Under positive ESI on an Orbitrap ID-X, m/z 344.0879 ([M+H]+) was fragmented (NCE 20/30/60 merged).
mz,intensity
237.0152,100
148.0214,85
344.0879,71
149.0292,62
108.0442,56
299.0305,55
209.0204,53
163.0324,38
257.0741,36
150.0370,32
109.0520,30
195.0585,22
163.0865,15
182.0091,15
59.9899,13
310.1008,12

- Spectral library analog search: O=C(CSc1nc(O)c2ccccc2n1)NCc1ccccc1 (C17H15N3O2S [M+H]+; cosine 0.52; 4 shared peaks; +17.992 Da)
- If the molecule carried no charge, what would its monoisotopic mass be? 343.0813
- Formula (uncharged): C17H17N3OS2
- Assign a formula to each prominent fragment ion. 299.0305 C15H11N2OS2+; 257.0741 C14H13N2OS+; 163.0324 C8H7N2S+; 150.0370 C8H8NS+; 149.0292 C8H7NS+; 148.0214 C8H6NS+; 109.0520 C6H7NO+; 108.0442 C6H6NO+
- Which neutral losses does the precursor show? C2H7N (dimethylamine or ethylamine) to 299.0305
- Which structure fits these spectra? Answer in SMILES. c1(OCc2nc3ccccc3s2)ccc(NC(=S)NCC)cc1
- Compound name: N-[4-(1,3-benzothiazol-2-ylmethoxy)phenyl]-N'-ethylthiourea
